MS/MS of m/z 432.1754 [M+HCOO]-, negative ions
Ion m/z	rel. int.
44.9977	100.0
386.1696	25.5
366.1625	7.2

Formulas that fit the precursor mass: C13H30N3O8P (+0.4 ppm), C18H24F3N3O3 (+0.6 ppm), C14H23F2N9S (+1.8 ppm), C15H25F4N3O4 (-2.4 ppm), C15H25N5O7 (+4.6 ppm); 40 CHNOPSFCl formulas within 5 ppm. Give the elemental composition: C18H24F3N3O3. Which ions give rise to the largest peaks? 386.1696 C18H23F3N3O3-, 366.1625 C18H22F2N3O3-. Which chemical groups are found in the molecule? amide, tertiary amine, piperidine, furan, trifluoromethyl. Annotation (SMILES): O=C(NC1CCN(C(=O)c2ccoc2)CC1)C1CCCN(CC(F)(F)F)C1. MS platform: Orbitrap ID-X. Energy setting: 20% (normalized).
